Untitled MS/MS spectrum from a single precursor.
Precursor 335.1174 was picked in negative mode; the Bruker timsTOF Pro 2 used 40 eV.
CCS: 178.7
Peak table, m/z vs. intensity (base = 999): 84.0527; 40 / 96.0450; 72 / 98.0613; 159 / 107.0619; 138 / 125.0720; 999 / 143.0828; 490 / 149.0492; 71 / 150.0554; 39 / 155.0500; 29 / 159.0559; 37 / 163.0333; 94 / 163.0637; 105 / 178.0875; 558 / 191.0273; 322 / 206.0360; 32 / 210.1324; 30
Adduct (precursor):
[M-H]-
Monoisotopic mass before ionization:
336.1241
Formula, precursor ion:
C17H20ClN2O3-
Note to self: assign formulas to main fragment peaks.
191.0273 C11H8ClO-; 178.0875 C10H12NO2-; 143.0828 C6H11N2O2-; 125.0720 C6H9N2O-; 98.0613 C5H8NO-
What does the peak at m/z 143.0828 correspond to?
C6H11N2O2-
What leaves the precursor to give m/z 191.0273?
C6H12N2O2
Which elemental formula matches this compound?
C17H21ClN2O3
Sum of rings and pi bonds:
8
List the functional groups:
amide; alcohol; benzene ring; piperidine; aryl chloride
Title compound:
1-{1-[(2-chlorophenyl)methyl]cyclopropanecarbonyl}-3-hydroxypiperidine-3-carboxamide
Inferred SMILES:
N1(C(=O)C2(Cc3ccccc3Cl)CC2)CCCC(O)(C(N)=O)C1
